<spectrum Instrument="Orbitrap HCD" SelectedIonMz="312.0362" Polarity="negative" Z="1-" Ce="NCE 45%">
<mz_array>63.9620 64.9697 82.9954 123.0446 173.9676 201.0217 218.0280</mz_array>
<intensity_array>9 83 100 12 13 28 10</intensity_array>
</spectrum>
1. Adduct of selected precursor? [M-H]-
2. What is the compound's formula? C13H15NO4S2
3. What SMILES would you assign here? COc1ccc(S(=O)(=O)NCc2cccs2)cc1OC
